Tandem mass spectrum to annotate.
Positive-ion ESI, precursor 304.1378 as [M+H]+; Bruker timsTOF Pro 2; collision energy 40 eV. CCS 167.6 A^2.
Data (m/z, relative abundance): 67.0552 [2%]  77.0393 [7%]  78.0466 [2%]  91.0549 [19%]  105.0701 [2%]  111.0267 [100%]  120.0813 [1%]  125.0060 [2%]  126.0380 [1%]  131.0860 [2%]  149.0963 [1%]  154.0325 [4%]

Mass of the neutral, [M+H]+ basis: 304.1378 - 1.0073 = 303.1305 Da
Elemental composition C17H21NO2S (+4.0 ppm, RDBE 8), picked from 31 formulas within 10 ppm.
Proposed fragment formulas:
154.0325 C7H8NOS+, loss of C10H14O
111.0267 C6H7S+, loss of C11H15NO2
91.0549 C7H7+, loss of C10H15NO2S; benzyl/tropylium
77.0393 C6H5+, loss of C11H17NO2S; phenyl
Formula C17H21NO2S - structure CC(c1ccccc1)C(C)(O)C(=O)NCCc1cccs1.
